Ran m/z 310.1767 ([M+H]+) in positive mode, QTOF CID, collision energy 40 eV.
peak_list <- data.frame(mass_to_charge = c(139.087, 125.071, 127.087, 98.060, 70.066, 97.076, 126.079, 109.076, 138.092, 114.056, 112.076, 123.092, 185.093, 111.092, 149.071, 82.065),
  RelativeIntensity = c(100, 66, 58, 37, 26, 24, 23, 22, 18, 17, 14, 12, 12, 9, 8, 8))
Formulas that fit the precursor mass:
C15H23N3O4 (+1.8 ppm), C16H19N7 (-2.5 ppm), C14H28ClNO4 (-4.1 ppm), C9H24N7O3P (+5.2 ppm), C13H20FN7O (-6.2 ppm); 21 CHNOPSFCl formulas within 10 ppm
State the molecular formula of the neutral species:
C15H23N3O4
Annotate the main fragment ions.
139.087 C7H11N2O+, 127.087 C6H11N2O+, 125.071 C6H9N2O+
Give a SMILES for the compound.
Cc1nn(C)c(C)c1OCC(=O)N(CC(C)C(=O)O)C1CC1
